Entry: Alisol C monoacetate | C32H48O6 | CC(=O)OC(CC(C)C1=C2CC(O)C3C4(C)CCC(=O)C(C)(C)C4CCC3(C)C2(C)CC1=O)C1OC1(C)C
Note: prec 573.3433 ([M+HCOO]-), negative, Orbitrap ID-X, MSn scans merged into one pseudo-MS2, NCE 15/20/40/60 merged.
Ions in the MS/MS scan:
mz 44.9976 abund 28, mz 59.0133 abund 100, mz 97.0652 abund 5, mz 361.2167 abund 4, mz 391.2637 abund 5, mz 509.3271 abund 61, mz 527.3378 abund 10, mz 573.3430 abund 10
